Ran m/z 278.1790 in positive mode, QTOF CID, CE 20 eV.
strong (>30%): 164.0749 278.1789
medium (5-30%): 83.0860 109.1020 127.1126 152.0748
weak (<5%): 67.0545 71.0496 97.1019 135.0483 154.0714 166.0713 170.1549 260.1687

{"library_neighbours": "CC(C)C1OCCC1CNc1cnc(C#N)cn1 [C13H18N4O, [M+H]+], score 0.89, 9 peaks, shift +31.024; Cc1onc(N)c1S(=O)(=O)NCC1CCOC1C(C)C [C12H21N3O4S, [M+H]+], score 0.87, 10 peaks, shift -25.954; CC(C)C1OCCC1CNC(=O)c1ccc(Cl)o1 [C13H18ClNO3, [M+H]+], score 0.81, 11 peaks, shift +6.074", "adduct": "[M+H]+", "formula": "C13H27NO3S", "precursor_ion": "C13H28NO3S+", "fragments": "164.0749 C6H14NO2S+, 152.0748 C5H14NO2S+, 127.1126 C8H15O+, 109.1020 C8H13+, 83.0860 C6H11+", "smiles": "CCS(=O)(=O)CC(C)NCC1CCOC1C(C)C"}
